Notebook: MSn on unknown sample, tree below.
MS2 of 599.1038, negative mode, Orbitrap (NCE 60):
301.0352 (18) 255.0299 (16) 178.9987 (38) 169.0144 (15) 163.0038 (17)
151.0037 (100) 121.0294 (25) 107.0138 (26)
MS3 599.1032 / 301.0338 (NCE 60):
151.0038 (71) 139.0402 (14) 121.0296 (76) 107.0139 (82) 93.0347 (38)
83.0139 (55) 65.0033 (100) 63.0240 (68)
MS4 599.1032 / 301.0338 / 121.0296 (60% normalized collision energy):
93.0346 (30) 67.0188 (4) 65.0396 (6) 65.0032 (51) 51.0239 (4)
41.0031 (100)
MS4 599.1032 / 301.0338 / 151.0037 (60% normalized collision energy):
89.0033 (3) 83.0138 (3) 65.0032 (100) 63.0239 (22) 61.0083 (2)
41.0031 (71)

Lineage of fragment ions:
C28H23O15-, minus C13H14O8 gives C15H9O7-, minus C8H4O5 gives C7H5O2-
C28H23O15-, minus C13H14O8 gives C15H9O7-, minus C8H6O3 gives C7H3O4-
Determine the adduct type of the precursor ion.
[M-H]-
Formula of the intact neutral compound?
C28H24O15
Name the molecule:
2''-O-Galloylquercitrin
2D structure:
Oc1cc(-c2oc3cc(O)cc(O)c3c(=O)c2OC2OC(C)C(O)C(O)C2OC(=O)c2cc(O)c(O)c(O)c2)ccc1O
